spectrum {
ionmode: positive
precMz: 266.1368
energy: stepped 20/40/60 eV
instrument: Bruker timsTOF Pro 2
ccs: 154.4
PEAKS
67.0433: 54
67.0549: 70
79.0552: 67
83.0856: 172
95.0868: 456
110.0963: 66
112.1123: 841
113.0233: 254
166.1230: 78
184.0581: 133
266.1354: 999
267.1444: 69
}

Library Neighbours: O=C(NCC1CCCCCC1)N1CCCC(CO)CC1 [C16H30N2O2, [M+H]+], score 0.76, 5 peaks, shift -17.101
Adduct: [M+H-H2O]+
Formula: C12H20F3NO3
Fragments: 184.0581 C6H9F3NO2+; 166.1230 C10H16NO+; 112.1123 C7H14N+; 110.0963 C7H12N+; 95.0868 C7H11+; 83.0856 C6H11+; 67.0549 C5H7+; 67.0433 C4H5N+
Rdbe: 2
Smiles: FC(F)(F)COCCC(=O)N1CCCC(C)(O)CC1
Name: 1-(4-hydroxy-4-methylazepan-1-yl)-3-(2,2,2-trifluoroethoxy)propan-1-one
